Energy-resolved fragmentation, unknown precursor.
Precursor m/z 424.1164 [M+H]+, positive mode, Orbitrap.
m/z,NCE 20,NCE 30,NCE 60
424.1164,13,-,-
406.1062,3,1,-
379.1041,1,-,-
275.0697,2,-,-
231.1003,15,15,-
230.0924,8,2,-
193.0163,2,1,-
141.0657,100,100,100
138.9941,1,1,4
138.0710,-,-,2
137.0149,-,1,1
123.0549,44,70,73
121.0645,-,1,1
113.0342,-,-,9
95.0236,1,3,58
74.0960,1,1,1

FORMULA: C21H18ClN5O3
SMILES: CCn1ccc(C(=O)Nc2ccc(OCc3nnc(-c4ccc(Cl)cc4)o3)cc2)n1
NAME: N-(4-{[5-(4-CHLOROPHENYL)-1,3,4-OXADIAZOL-2-YL]METHOXY}PHENYL)-1-ETHYL-1H-PYRAZOLE-3-CARBOXAMIDE
